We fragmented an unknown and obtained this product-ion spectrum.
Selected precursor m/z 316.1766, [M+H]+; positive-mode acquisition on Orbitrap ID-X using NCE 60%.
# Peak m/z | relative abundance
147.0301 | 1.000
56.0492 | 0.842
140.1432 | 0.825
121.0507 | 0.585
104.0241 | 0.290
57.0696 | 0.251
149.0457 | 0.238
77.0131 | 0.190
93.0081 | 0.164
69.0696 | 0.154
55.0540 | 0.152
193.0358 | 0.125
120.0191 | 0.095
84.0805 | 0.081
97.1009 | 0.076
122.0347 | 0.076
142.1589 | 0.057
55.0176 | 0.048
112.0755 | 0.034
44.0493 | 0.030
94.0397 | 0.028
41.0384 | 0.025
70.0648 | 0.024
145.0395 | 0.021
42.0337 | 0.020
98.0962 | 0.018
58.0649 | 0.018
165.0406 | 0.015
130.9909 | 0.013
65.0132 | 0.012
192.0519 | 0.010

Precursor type [M+H]+; M(neutral) = 316.1766 - 1.0073 = 315.1693 Da.
Within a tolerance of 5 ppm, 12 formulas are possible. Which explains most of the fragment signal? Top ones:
C16H21N5O2 -0.6 ppm, 97%
C16H29NOS2 +0.8 ppm, 48%
C11H22ClN9 +2.1 ppm, 84%
C15H25NO6 +3.6 ppm, 48%
C13H22FN5O3 -4.3 ppm, 67%
Checked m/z 55.0176 again - fits C3H3O+ under C16H21N5O2, nothing fits under C11H22ClN9.
The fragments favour C16H21N5O2 (-0.6 ppm; RDBE 9).
Going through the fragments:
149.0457 C6H5N4O+, loss of C10H17NO
147.0301 C6H3N4O+, loss of C10H19NO
140.1432 C9H18N+, loss of C7H4N4O2
121.0507 C5H5N4+, loss of C11H17NO2
84.0805 C5H10N+, loss of C11H12N4O2; tetrahydropyridinium (piperidine type)
69.0696 C5H9+, loss of C11H13N5O2
57.0696 C4H9+, loss of C12H13N5O2; butyl cation
56.0492 C3H6N+, loss of C13H16N4O2
55.0540 C4H7+, loss of C12H15N5O2
Note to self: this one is CC(C)(C)C1CCN(C(=O)c2nc3cncnc3[nH]c2=O)CC1, C16H21N5O2.
